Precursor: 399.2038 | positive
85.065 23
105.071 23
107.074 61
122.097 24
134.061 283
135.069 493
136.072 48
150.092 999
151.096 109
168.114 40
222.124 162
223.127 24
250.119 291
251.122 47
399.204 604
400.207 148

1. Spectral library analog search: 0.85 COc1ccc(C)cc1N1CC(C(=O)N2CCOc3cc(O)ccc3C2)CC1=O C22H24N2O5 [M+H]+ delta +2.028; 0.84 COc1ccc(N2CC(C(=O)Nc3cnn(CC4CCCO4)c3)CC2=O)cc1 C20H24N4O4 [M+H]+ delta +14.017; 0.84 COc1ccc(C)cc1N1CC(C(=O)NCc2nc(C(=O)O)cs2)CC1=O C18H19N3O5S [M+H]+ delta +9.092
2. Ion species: [M+H]+
3. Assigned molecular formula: C21H26N4O4
4. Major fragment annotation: 250.119 C12H16N3O3+; 222.124 C11H16N3O2+; 168.114 C8H14N3O+; 150.092 C9H12NO+; 134.061 C8H8NO+; 107.074 C7H9N+
5. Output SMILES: COc1ccc(C)cc1N1CC(C(=O)Nc2cnn(CC3CCCO3)c2)CC1=O
6. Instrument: Bruker timsTOF Pro 2
7. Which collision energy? 20/40/60 eV combined
8. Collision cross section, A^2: 203.8
